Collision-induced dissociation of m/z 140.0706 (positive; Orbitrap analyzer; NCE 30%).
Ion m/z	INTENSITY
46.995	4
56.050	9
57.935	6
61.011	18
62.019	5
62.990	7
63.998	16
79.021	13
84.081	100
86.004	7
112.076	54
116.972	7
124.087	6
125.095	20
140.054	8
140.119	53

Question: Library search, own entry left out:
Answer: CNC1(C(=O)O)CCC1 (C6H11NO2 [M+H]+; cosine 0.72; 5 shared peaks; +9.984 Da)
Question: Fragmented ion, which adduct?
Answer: [M+H-H2O]+
Question: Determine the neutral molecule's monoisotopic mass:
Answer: 157.0739
Question: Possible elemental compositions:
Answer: C7H11NO3 (0.0 ppm)
Question: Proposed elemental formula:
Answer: C7H11NO3
Question: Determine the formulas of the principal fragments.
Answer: 112.076 C6H10NO+; 84.081 C5H10N+; 56.050 C3H6N+
